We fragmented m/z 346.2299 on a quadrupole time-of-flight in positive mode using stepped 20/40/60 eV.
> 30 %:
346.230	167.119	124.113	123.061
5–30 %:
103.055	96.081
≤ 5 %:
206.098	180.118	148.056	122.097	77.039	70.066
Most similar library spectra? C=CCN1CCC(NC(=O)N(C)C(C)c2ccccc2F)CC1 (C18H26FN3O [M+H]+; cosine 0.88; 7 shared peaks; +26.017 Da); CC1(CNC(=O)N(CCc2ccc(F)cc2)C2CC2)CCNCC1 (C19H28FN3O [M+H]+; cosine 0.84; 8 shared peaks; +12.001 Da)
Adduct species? [M+H]+
Candidate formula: C20H28FN3O
Ion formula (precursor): C20H29FN3O+
Annotated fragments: 167.119 C9H15N2O+, 124.113 C8H14N+, 123.061 C8H8F+
Annotated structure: O=C(NC1CCN2CCCC2C1)N(CCc1cccc(F)c1)C1CC1
Record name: 1-cyclopropyl-1-[2-(3-fluorophenyl)ethyl]-3-(octahydroindolizin-7-yl)urea
